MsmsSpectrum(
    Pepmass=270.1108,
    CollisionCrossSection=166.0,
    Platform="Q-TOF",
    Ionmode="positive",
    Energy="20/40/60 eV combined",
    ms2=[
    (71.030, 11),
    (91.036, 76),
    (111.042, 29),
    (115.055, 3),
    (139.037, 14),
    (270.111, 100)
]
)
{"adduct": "[M+H-NH3]+", "formula": "C14H17F3N2O", "smiles": "CC(C)(C(=O)NC1Cc2ccccc2C1N)C(F)(F)F"}
